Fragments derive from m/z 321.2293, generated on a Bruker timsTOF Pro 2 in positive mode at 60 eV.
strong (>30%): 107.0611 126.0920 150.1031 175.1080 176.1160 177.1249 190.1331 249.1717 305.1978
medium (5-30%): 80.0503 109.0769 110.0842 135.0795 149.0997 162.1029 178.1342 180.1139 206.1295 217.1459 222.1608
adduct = [M+H]+
precursor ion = C17H29N4O2+
fragments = 305.1978 C16H25N4O2+, 249.1717 C13H21N4O+, 222.1608 C12H20N3O+, 206.1295 C11H16N3O+, 190.1331 C11H16N3+, 150.1031 C8H12N3+, 126.0920 C7H12NO+, 107.0611 C6H7N2+
formula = C17H28N4O2
rdbe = 6
smiles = N1(c2cc(COC)nc(C(C)(C)C)n2)CCN(C(=O)CC)CC1
